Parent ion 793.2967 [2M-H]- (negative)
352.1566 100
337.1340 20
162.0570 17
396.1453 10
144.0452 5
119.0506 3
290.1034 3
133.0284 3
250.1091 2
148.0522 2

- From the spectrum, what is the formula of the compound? C22H23NO6
- Formula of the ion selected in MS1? C44H45N2O12-
- Assigned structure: COc1cc2c(cc1OC)C(CC(=O)O)N(C(=O)C1Cc3ccccc3O1)CC2
- Which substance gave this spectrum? 2-[2-(2,3-dihydro-1-benzofuran-2-carbonyl)-6,7-dimethoxy-1,2,3,4-tetrahydroisoquinolin-1-yl]acetic acid
- Instrument: Bruker timsTOF Pro 2
- CE: 60 eV
- Collision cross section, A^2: 276.7
